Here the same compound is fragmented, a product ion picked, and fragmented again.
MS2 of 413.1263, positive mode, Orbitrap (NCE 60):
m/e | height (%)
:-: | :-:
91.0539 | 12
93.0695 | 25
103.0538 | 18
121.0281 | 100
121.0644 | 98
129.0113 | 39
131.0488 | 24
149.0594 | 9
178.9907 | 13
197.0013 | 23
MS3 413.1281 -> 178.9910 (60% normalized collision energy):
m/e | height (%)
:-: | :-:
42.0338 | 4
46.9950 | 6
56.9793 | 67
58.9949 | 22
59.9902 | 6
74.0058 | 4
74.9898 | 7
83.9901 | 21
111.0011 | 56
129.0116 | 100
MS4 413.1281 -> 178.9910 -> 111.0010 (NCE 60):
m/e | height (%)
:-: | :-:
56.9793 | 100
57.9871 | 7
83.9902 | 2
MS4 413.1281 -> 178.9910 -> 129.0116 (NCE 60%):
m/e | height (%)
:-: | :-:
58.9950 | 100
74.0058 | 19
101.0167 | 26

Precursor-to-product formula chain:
C20H21N4O4S+ -(C13H18N2O2)-> C7H3N2O2S+
adduct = [M+H]+
formula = C20H20N4O4S
smiles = CCOc1ccccc1C(=O)N1CCN(C(=O)c2cnc3sccn3c2=O)CC1
